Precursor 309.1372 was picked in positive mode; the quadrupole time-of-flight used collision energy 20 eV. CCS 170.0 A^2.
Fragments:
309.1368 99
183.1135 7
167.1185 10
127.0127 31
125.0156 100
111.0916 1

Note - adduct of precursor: [M+H]+
What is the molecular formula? C16H21ClN2O2
Give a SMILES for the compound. Cc1nn(CC(O)COCc2ccc(Cl)cc2)c(C)c1C
Identified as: 1-[(4-chlorophenyl)methoxy]-3-(3,4,5-trimethyl-1H-pyrazol-1-yl)propan-2-ol
